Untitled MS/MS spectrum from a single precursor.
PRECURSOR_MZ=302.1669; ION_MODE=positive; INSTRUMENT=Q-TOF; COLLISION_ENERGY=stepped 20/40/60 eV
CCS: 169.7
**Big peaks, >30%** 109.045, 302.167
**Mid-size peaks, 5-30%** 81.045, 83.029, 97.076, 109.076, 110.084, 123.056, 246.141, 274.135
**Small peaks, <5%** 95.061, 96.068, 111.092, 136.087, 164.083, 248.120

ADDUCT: [M+H]+
FORMULA: C17H20FN3O
GROUPS: amide; benzene ring; pyrazole; aryl fluoride
NAME: N-cyclobutyl-N-[(2-fluorophenyl)methyl]-1,3-dimethyl-1H-pyrazole-5-carboxamide
SMILES: Cc1cc(C(=O)N(Cc2ccccc2F)C2CCC2)n(C)n1
